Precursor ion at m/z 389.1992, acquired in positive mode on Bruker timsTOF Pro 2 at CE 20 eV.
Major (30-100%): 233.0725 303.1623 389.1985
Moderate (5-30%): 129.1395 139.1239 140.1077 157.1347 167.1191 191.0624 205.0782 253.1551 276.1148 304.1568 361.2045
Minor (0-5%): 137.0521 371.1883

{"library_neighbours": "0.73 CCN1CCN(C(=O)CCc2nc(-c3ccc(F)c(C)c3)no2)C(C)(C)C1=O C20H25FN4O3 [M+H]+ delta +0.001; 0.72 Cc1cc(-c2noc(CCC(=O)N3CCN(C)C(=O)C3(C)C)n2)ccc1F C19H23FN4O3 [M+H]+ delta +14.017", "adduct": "[M+H]+", "candidate_formulas": "C11H28N6O9 (+0.4 ppm), C20H25FN4O3 (+2.2 ppm), C19H30ClFN2O3 (-2.5 ppm), C11H30FN8O2PS (-3.8 ppm), C22H28O6 (+8.6 ppm); 88 CHNOPSFCl formulas within 10 ppm", "formula": "C20H25FN4O3", "fragments": "303.1623 C16H20FN4O+; 233.0725 C12H10FN2O2+; 157.1347 C8H17N2O+", "groups": "amide, lactam, benzene ring, piperazine, aryl fluoride", "smiles": "CCN1CCN(C(=O)CCCc2nc(-c3ccc(F)cc3)no2)C(C)(C)C1=O"}
